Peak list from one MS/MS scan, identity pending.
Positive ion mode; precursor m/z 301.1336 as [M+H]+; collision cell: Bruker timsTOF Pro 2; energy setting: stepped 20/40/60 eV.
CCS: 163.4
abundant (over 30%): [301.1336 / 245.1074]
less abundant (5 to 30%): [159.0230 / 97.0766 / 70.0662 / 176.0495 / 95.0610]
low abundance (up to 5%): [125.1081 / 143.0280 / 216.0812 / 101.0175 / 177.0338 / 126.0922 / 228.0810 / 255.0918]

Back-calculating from [M+H]+, 301.1336 - 1.0073 yields a neutral mass of 300.1263 Da.
Candidates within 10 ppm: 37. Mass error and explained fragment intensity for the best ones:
C20H16N2O +0.2 ppm, 96%
C12H17F5N2O +0.7 ppm, 96%
C12H20N4O3S +2.4 ppm, 100%
The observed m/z 143.0280 matches C5H7N2OS+, which is contained in C12H20N4O3S and absent from C20H16N2O.
Going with C12H20N4O3S here - most fragments fit it, +2.4 ppm off, RDBE 5.
Fragments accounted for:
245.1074 C9H17N4O2S+, loss of C3H4O
176.0495 C5H10N3O2S+, loss of C7H11NO
159.0230 C5H7N2O2S+, loss of C7H14N2O
97.0766 C5H9N2+, loss of C7H12N2O3S
70.0662 C4H8N+, loss of C8H13N3O3S; pyrrolinium (proline/pyrrolidine immonium)
The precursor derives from 1,2-dimethyl-N-(1-propanoylpyrrolidin-3-yl)-1H-imidazole-4-sulfonamide (C12H20N4O3S), SMILES CCC(=O)N1CCC(NS(=O)(=O)c2cn(C)c(C)n2)C1.
